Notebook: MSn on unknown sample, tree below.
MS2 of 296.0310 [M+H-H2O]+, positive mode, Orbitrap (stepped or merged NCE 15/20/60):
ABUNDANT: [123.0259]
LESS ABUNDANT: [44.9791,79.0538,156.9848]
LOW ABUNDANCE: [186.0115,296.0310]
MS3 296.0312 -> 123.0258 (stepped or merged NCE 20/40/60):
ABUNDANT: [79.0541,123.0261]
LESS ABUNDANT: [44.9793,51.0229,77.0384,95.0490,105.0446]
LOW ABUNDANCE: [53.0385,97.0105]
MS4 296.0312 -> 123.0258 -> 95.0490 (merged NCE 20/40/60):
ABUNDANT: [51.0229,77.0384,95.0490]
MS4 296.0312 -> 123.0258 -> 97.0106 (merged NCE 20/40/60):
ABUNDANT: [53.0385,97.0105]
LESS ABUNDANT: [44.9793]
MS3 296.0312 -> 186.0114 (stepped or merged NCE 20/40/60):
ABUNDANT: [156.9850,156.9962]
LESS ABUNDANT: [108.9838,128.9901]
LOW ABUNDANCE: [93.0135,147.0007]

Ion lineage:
C14H12ClFNOS+ -(C7H5ClFNO)-> C7H7S+ -(C2H2)-> C5H5S+
C14H12ClFNOS+ -(C6H6S)-> C8H6ClFNO+
FORMULA: C14H13ClFNO2S
SMILES: O=C(NCCC(O)c1cccs1)c1c(F)cccc1Cl
